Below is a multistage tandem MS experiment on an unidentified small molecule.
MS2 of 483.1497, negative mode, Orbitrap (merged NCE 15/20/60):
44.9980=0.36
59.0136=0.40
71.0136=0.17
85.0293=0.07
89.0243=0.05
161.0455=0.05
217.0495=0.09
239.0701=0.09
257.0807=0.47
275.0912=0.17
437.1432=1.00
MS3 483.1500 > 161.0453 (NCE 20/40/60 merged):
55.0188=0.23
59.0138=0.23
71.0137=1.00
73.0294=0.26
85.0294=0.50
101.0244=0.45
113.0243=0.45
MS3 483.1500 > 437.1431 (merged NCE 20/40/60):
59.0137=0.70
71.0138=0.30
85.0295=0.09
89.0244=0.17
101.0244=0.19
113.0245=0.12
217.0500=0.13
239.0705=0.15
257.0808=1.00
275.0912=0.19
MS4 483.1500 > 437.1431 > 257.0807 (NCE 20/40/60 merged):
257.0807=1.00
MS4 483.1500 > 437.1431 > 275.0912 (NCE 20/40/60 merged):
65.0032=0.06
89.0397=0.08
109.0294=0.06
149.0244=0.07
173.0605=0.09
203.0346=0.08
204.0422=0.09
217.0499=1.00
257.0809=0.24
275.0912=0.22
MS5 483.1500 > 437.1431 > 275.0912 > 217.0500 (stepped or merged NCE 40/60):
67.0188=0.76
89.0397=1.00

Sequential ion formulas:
C22H27O12- -(C16H18O7)-> C6H9O5-
C22H27O12- -(CH2O2)-> C21H25O10- -(C6H12O6)-> C15H13O4-
C22H27O12- -(CH2O2)-> C21H25O10- -(C6H10O5)-> C15H15O5- -(C3H6O)-> C12H9O4-
Give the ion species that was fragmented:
[M+HCOO]-
Which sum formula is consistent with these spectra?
C21H26O10
Compound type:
Benzopyrans / 1-benzopyrans
What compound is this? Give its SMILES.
Cc1cc(=O)c2c(O)c3c(cc2o1)OC(C(C)(C)OC1OC(CO)C(O)C(O)C1O)C3
Give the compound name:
Monnieriside g
Which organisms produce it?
Cnidium monnieri
